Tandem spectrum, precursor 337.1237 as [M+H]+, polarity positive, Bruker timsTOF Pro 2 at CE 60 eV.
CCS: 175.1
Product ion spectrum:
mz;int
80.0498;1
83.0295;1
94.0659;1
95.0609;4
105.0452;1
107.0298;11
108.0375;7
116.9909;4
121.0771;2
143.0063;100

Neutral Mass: 336.1153
Fragments: 143.0063 C7H5ClF+, 108.0375 C7H5F+, 107.0298 C7H4F+
Formula: C16H18ClFN4O
Rdbe: 9
Groups: amide, tertiary amine, benzene ring, pyrrolidine, pyrazole, aryl fluoride, aryl chloride
Smiles: n1(C)cc(C2CN(Cc3c(F)cccc3Cl)CC2C(N)=O)cn1
